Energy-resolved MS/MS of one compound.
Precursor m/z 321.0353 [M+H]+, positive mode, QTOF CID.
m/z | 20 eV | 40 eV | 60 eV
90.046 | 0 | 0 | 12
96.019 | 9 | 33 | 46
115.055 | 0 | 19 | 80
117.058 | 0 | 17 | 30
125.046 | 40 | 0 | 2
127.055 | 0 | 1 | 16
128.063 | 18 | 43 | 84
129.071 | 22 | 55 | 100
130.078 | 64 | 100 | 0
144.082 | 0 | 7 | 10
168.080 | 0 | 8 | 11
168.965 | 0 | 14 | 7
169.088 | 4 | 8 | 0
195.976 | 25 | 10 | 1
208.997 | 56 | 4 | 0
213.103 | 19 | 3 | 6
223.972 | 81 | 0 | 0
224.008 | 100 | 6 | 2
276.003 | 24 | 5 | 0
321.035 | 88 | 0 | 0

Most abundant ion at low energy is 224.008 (C10H11BrN+); at high energy it is 129.071 (C10H9+).
Fragments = 224.008 C10H11BrN+, 223.972 C9H7BrNO+, 208.997 C10H10Br+, 195.976 C8H7BrN+, 168.965 C7H6Br+, 130.078 C10H10+, 129.071 C10H9+, 128.063 C10H8+
Formula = C13H13BrN4O
Smiles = O=C(c1c[nH]nn1)N1CCCC1c1cccc(Br)c1
